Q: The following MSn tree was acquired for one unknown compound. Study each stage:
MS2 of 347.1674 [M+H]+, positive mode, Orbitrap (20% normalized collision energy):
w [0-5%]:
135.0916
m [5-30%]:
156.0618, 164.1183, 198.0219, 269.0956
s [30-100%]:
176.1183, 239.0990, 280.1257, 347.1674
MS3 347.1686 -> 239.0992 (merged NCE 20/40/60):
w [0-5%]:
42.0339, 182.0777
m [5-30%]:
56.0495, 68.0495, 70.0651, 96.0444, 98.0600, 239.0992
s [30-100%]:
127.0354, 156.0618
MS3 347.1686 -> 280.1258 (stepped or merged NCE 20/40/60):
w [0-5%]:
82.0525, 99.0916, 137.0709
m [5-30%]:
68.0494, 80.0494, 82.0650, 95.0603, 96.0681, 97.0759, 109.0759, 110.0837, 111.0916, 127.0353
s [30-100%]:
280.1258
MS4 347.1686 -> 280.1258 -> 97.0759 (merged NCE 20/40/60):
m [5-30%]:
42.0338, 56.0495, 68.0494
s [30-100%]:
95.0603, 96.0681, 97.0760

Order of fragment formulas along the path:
C18H21F2N4O+ -(C6H8N2)-> C12H13F2N2O+
1. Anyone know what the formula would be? C18H20F2N4O
2. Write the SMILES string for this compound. O=C(CN1CCn2nc(C3CC3)cc2C1)NCc1cc(F)cc(F)c1
